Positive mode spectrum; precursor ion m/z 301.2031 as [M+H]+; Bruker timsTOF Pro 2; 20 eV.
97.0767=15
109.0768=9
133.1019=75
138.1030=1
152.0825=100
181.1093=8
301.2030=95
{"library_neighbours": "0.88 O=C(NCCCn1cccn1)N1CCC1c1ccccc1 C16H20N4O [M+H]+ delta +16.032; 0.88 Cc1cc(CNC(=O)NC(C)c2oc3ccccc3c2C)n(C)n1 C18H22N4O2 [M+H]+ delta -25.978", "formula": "C17H24N4O", "groups": "urea, benzene ring, pyrazole", "smiles": "c1(C)cc(CNC(=O)NCc2c(C)cc(C)cc2C)n(C)n1"}
